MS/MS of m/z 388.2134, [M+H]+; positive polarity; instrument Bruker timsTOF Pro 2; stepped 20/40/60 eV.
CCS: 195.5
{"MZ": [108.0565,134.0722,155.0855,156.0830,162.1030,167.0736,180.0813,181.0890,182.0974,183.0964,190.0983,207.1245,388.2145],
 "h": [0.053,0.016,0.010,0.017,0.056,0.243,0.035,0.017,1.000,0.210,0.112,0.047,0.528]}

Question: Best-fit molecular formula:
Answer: C23H25N5O
Question: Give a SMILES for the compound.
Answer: CC(NC(=O)C1CCN(c2cnccn2)CC1)c1ccc(-c2ccncc2)cc1
